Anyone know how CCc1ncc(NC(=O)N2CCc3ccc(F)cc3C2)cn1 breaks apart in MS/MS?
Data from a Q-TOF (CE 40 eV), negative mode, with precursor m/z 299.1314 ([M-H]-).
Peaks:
107.0497 / 249
122.0727 / 1000 [C6H8N3-]
134.0403 / 25 [C8H5FN-]
146.0400 / 73 [C9H5FN-]
148.0550 / 213 [C9H7FN-]
CCS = 176.0
